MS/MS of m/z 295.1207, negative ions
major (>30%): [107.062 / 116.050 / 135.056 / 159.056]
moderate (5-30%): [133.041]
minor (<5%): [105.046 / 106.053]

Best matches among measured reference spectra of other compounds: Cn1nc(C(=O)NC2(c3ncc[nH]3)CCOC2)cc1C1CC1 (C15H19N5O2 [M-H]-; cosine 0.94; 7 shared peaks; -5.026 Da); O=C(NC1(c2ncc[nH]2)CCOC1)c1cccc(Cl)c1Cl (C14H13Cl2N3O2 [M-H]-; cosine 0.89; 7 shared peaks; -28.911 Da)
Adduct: [M-H]-
Deduce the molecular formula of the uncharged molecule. C16H16N4O2
Can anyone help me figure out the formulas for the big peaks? 159.056 C9H7N2O-; 135.056 C7H7N2O-; 133.041 C7H5N2O-; 116.050 C8H6N-; 107.062 C6H7N2-
List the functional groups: amide, nitrile, benzene ring, imidazole
Structural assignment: Cc1cc(C#N)ccc1C(=O)NC1(c2ncc[nH]2)CCOC1
Instrument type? Bruker timsTOF Pro 2
Which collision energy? 40 eV
CCS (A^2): 169.3
